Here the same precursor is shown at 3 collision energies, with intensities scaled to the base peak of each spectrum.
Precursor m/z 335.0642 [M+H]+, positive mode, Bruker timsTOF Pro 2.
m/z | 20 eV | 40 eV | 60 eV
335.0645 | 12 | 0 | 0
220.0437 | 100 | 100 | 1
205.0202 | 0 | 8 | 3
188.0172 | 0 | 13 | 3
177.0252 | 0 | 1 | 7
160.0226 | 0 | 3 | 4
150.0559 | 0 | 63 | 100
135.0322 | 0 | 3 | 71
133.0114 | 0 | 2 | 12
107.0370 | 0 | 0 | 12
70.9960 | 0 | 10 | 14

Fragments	220.0437 C11H10NO2S+, 188.0172 C10H6NOS+
Formula	C14H14N4O2S2
Smiles	COc1cc(-c2nc(CSc3nncn3C)cs2)ccc1O
